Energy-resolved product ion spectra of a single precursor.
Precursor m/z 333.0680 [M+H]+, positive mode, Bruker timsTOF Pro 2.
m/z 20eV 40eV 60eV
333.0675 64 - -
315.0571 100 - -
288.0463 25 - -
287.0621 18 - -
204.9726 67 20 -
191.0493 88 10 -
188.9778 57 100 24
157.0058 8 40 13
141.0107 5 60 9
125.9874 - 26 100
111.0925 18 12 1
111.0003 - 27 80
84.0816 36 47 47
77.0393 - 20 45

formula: C13H17ClN2O4S
smiles: COc1ccc(S(=O)(=O)NC2CCCCNC2=O)cc1Cl
